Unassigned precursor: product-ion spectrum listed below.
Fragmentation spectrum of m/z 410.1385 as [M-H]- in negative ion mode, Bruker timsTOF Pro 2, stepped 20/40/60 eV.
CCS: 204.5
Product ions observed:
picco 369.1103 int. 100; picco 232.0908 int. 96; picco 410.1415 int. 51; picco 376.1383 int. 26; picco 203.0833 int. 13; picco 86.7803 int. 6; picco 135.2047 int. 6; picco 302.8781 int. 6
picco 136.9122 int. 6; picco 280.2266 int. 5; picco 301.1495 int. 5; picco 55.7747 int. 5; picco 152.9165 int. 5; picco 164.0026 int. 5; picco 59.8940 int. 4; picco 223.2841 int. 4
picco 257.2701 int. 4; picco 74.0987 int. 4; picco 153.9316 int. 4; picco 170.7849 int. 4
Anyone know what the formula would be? C21H22ClN5O2. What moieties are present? amide; urea; benzene ring; imidazole; aryl chloride. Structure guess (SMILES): Cc1ccc(CNC(=O)NCC(=O)NCc2c(Cl)cccc2-n2ccnc2)cc1.
